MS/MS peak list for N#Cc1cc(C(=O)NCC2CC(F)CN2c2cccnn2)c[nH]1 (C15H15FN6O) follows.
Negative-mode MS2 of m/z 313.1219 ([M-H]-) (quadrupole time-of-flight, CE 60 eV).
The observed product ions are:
{90.0226, 54}
{91.0305, 100} = C5H3N2-
{116.0250, 16} = C6H2N3-
{116.0285, 3}
{118.0173, 13}
{146.0363, 8} = C7H4N3O-
Collision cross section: 177.4
